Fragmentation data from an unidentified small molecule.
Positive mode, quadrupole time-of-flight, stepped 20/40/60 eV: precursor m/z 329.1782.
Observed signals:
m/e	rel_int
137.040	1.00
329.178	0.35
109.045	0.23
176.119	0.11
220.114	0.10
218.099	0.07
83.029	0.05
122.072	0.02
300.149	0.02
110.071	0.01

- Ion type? [M+H]+
- Which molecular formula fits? C18H21FN4O
- Structure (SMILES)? Cc1cccc(C(=O)N2CCC(n3ncc4c3CNC4)CC2)c1F
